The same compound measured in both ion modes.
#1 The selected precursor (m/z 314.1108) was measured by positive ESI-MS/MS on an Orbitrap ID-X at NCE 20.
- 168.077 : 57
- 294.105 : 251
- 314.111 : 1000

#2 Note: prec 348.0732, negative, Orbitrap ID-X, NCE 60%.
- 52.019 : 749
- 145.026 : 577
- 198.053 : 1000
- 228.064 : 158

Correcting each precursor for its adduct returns 313.1035 from 314.1108 as [M+H]+; 313.1038 from 348.0732 as [M+Cl]-.
Which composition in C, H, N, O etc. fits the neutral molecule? C14H14F3N3O2. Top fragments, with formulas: from the [M+Cl]- precursor, 145.026 C7H4F3-. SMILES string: c1cc(CNc2cc(=O)n(C)c(=O)n2C)cc(C(F)(F)F)c1.
